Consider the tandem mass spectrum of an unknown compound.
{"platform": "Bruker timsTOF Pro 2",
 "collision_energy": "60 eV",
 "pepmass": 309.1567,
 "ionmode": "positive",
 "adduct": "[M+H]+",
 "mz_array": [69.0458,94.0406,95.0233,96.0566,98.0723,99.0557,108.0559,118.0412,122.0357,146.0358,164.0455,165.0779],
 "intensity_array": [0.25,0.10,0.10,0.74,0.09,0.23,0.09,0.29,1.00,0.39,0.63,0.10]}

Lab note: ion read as [M+H]+, so M = 309.1567 - 1.0073 = 308.1494 Da.
Q: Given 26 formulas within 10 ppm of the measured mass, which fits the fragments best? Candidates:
C12H25N2O5P -2.2 ppm, 95%
C14H20N4O4 +3.1 ppm, 100%
C12H17FN8O -4.9 ppm, 100%
C14H20F4N2O -5.7 ppm, 90%
C13H23F2N2O2P +9.4 ppm, 98%
Equal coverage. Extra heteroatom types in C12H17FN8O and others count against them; C14H20N4O4 stands (+3.1 ppm, RDBE 7).
Which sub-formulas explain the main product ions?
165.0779 C7H9N4O+, loss of C7H12O3
164.0455 C7H6N3O2+, loss of C7H15NO2
146.0358 C7H4N3O+, loss of C7H17NO3
122.0357 C5H4N3O+, loss of C9H17NO3
118.0412 C6H4N3+, loss of C8H17NO4
96.0566 C4H6N3+, loss of C10H15NO4
95.0233 C4H3N2O+, loss of C10H18N2O3
94.0406 C4H4N3+, loss of C10H17NO4
69.0458 C3H5N2+, loss of C11H16N2O4
Fragment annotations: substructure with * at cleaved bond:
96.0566 *Cn1cc(N*)cn1
94.0406 *Cn1cc(N*)cn1
69.0458 *c1cnn(*)c1
Output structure CNC(=O)Cn1cc(NC(=O)C(C(=O)O)C2CCCC2)cn1, formula C14H20N4O4.
